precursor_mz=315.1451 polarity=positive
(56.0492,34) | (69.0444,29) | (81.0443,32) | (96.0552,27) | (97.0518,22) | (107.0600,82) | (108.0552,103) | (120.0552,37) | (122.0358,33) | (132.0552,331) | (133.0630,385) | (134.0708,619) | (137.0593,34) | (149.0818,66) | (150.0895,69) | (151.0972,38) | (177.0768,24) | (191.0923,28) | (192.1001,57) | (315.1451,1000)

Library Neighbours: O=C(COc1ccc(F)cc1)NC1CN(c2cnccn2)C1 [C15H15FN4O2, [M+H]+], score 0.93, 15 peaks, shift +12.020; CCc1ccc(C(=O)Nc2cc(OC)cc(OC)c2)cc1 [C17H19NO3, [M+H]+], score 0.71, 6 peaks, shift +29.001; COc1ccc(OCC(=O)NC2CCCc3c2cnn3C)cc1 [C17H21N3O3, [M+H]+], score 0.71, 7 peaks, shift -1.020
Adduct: [M+H]+
Neutral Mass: 314.1379
Formula: C16H18N4O3
Fragments: 134.0708 C7H8N3+, 133.0630 C7H7N3+, 132.0552 C7H6N3+, 108.0552 C5H6N3+, 107.0600 C6H7N2+
Smiles: C(=O)(COc1ccccc1OC)NC1CN(c2cnccn2)C1
Instrument: Orbitrap ID-X
Collision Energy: stepped or merged NCE 20/30/60
